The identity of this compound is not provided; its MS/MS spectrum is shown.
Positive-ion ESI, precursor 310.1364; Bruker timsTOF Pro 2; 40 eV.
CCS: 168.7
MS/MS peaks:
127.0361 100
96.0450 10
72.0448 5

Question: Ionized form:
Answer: [M+H]+
Question: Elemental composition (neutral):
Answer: C15H17F2N3O2
Question: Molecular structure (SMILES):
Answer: CCC(NC(=O)NCc1cc(C)no1)c1cc(F)ccc1F
